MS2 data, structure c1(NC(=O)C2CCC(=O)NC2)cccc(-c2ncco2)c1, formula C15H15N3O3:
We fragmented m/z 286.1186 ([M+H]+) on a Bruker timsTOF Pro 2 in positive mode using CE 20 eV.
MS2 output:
- strong, > 30 %: 161.072,286.120
- medium, 5–30 %: 257.093,98.061,126.056
- weak, ≤ 5 %: 269.093
Ion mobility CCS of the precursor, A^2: 158.2
